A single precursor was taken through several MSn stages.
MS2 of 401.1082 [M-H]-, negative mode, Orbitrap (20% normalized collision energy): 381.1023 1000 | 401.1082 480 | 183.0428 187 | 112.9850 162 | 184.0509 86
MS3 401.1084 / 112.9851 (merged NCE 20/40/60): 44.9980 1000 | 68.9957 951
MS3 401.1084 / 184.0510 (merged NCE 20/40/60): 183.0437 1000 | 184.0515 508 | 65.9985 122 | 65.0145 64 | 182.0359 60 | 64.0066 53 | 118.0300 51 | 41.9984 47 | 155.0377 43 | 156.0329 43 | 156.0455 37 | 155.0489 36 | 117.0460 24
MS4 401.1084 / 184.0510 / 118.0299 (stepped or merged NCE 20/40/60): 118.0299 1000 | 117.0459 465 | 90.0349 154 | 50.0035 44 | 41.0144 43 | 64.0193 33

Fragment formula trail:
C19H18FN4O3S-, minus C9H12FNO2S gives C10H6N3O-
formula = C19H19FN4O3S
smiles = CNS(=O)(=O)c1cccc(C(C)NC(=O)c2cn[nH]c2-c2ccccc2F)c1
